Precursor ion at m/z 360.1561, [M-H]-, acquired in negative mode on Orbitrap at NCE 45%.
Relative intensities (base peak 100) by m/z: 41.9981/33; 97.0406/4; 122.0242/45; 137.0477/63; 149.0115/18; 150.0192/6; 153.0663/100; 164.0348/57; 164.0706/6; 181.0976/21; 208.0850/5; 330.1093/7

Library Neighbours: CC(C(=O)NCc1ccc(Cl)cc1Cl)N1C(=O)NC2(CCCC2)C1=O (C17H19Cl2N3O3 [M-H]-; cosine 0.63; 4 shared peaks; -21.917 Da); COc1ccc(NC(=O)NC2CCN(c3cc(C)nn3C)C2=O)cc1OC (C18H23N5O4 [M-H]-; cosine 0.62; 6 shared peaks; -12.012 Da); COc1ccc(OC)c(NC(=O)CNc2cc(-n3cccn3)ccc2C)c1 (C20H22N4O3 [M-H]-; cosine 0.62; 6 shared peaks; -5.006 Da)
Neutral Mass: 361.1638
Formula: C18H23N3O5
Fragments: 164.0348 C8H6NO3-, 153.0663 C7H9N2O2-, 137.0477 C7H7NO2-, 122.0242 C6H4NO2-, 41.9981 CNO-
Rdbe: 9
Groups: amide, imide, methoxy, urea, benzene ring
Smiles: COc1ccc(NC(=O)C(C)N2C(=O)NC3(CCCC3)C2=O)cc1OC
